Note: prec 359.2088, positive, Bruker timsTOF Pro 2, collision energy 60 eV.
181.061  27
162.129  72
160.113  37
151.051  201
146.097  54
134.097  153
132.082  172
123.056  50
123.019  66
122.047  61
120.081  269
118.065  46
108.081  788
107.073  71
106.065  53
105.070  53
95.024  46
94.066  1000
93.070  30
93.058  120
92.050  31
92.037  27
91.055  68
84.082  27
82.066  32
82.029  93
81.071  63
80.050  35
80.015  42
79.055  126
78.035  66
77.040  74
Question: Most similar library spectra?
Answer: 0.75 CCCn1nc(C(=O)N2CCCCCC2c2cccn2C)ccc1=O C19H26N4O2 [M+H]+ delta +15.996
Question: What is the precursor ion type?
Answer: [M+H]+
Question: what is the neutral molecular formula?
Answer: C19H26N4O3
Question: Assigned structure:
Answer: COCCn1nc(C(=O)N2CCCCCC2c2cccn2C)ccc1=O
